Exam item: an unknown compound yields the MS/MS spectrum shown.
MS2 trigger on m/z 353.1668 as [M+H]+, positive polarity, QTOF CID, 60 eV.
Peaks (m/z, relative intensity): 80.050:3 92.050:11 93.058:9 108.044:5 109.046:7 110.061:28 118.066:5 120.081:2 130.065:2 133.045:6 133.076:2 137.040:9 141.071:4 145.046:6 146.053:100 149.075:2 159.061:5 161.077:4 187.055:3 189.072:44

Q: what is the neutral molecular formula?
C21H21FN2O2
Which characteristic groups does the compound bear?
secondary amine, benzene ring, pyridine, furan, aryl fluoride
Structure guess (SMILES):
Cc1cc(F)ccc1-c1ccc(CNC2CCOC2c2cccnc2)o1
